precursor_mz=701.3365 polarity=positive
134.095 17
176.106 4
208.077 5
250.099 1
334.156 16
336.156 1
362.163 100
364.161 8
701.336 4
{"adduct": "[2M+Na]+", "formula": "C15H25N5O2S", "smiles": "S(CC(=O)N1C(C)CCCC1C)c1nnnn1C1CCOCC1", "instrument": "Bruker timsTOF Pro 2", "collision_energy": "20/40/60 eV combined", "ccs": "270.6"}
